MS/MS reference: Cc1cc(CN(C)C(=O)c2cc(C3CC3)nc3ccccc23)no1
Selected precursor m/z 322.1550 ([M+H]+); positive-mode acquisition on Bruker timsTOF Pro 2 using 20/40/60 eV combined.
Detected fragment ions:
m/z|Rel. Int.|Ion
128.051|7|C9H6N+
154.066|17|C11H8N+
167.073|28|C12H9N+
168.081|61|C12H10N+
169.089|88|C12H11N+
196.079|19|
197.094|8|
322.156|100|C19H20N3O2+
CCS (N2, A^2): 178.2
